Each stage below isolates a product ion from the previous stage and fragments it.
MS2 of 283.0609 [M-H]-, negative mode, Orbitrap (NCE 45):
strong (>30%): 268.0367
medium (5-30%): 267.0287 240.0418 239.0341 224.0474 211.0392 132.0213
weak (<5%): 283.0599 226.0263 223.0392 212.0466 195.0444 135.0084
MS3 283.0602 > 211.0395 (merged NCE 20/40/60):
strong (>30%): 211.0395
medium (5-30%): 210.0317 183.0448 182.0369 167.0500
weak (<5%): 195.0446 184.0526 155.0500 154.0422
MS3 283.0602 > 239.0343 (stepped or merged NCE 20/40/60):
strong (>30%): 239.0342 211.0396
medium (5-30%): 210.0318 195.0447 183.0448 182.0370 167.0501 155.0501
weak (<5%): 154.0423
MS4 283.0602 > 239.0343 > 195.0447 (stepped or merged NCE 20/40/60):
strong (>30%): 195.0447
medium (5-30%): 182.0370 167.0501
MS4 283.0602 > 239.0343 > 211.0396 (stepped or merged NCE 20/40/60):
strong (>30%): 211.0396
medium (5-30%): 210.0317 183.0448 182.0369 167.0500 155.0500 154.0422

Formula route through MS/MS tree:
C16H11O5- -(C2H4O)-> C14H7O4- -(CO2)-> C13H7O2-
C16H11O5- -(C2H4O)-> C14H7O4- -(CO)-> C13H7O3-
- Based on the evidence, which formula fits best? C16H12O5
- What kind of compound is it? Phenylpropanoids and polyketides > Isoflavonoids > O-methylated isoflavonoids
- Molecule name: biochanin A
- Best-matching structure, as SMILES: COc1ccc(-c2coc3cc(O)cc(O)c3c2=O)cc1
- Which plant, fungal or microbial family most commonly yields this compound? Fabaceae
